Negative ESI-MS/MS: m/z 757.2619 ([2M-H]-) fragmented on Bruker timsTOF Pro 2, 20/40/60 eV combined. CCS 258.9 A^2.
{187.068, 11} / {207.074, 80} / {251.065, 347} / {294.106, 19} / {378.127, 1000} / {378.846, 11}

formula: C18H19F2N3O4
fragments: 378.127 C18H18F2N3O4-; 207.074 C11H9F2N2-
smiles: Cc1nn(-c2ccc(F)cc2F)c(C)c1C(=O)N1CCOC(CC(=O)O)C1
